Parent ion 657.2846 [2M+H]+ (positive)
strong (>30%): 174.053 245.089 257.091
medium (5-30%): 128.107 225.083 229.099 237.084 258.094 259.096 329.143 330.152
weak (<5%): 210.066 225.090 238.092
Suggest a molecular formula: C16H19F3N2O2
Give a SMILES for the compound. O=C1C(NC2CCOCC2)CCN1c1ccccc1C(F)(F)F
Identity: 3-[(oxan-4-yl)amino]-1-[2-(trifluoromethyl)phenyl]pyrrolidin-2-one
Instrument: Bruker timsTOF Pro 2
Collision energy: 60 eV
CCS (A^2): 237.2
